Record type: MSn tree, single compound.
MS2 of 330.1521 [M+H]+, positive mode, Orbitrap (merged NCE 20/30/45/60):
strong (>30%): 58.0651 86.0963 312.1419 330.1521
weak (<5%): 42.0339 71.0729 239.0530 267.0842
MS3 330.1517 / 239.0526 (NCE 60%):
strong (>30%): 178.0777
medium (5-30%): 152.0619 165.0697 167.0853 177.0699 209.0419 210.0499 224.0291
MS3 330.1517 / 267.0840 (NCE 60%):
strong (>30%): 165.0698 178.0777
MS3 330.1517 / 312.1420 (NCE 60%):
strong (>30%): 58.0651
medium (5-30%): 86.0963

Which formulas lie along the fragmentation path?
C19H24NO2S+, minus C4H13NO gives C15H11OS+
C19H24NO2S+, minus C2H9NO gives C17H15OS+
C19H24NO2S+, minus H2O gives C19H22NOS+
Candidate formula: C19H23NO2S
Proposed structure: CN(C)CCCOc1ccc2c(c1)Sc1ccccc1CC2O
